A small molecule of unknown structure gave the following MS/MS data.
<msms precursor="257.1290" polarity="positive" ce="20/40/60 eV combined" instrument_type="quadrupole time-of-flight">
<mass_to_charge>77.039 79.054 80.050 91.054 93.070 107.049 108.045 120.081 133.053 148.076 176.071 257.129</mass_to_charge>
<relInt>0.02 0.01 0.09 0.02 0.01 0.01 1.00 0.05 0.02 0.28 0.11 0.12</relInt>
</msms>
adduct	[M+H]+
neutral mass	256.1212
precursor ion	C15H17N2O2+
fragments	176.071 C10H10NO2+, 148.076 C9H10NO+, 120.081 C8H10N+, 108.045 C6H6NO+, 80.050 C5H6N+
diagnostic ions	77.039 = phenyl
formula	C15H16N2O2
rdbe	9
groups	amide, benzene ring
smiles	Cc1ccc2c(c1)OCCN2C(=O)c1ccn(C)c1
